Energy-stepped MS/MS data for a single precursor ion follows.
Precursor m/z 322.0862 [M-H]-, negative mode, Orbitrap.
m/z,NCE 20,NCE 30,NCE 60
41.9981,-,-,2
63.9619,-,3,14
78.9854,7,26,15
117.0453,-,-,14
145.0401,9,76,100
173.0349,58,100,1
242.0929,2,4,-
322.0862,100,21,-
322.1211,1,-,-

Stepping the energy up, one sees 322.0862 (C14H16N3O4S-) lose its lead to 145.0401 (C8H5N2O-).
Question: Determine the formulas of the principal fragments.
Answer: 173.0349 C9H5N2O2-, 145.0401 C8H5N2O-, 117.0453 C7H5N2-, 78.9854 CH3O2S-, 63.9619 O2S-
Question: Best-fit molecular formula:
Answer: C14H17N3O4S
Question: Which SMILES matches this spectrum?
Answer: CS(=O)(=O)C1CCN(C(=O)Cn2c(=O)[nH]c3ccccc32)C1
